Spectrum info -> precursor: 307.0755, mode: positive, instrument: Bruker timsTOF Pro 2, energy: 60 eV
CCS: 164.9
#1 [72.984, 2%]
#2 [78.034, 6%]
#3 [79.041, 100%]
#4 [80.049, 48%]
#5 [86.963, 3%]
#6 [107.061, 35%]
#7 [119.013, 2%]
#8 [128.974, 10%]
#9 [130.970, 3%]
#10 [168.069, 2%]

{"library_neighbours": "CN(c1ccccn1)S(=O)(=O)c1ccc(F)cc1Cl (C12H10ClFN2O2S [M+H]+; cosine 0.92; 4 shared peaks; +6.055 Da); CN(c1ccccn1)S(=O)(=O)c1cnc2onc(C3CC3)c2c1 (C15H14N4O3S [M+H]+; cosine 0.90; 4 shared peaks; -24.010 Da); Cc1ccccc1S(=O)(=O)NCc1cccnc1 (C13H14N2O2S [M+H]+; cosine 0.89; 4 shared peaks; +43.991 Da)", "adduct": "[M+H]+", "candidate_formulas": "C14H14N2O4S (+2.6 ppm), C9H21Cl2N2O3P (+5.0 ppm), C10H20ClFO5S (-7.1 ppm), C13H17F2O2PS (+8.9 ppm); 71 CHNOPSFCl formulas within 10 ppm", "formula": "C14H14N2O4S", "fragments": "107.061 C6H7N2+, 80.049 C5H6N+, 79.041 C5H5N+, 78.034 C5H4N+", "rdbe": "9", "smiles": "COC(=O)c1cccc(S(=O)(=O)N(C)c2ccccn2)c1"}
